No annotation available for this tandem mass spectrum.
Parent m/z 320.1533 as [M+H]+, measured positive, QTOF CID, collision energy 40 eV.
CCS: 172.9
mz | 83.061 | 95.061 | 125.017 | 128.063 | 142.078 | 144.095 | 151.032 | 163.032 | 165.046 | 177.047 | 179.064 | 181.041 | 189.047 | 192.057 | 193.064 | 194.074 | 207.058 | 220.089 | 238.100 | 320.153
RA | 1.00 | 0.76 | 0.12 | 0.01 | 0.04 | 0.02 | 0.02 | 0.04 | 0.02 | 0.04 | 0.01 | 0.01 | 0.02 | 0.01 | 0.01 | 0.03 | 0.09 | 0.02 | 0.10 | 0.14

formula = C17H22ClN3O
smiles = Cn1cncc1CNCC1(c2cccc(Cl)c2)CCOCC1
